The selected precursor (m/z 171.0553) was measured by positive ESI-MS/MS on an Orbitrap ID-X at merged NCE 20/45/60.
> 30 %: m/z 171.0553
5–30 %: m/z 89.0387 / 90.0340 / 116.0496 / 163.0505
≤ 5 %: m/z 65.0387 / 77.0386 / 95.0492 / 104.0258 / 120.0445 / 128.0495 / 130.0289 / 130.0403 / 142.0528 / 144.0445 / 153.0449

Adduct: [M+H-H2O]+. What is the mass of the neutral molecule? 188.0586. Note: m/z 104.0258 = C7H4O+. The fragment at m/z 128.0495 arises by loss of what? CHNO. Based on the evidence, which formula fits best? C10H8N2O2. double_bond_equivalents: 8. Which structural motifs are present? carboxylic acid; benzene ring; pyrazole. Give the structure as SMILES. O=C(O)c1ccccc1-n1cccn1. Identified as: 2-(1H-pyrazol-1-yl)benzoic acid.
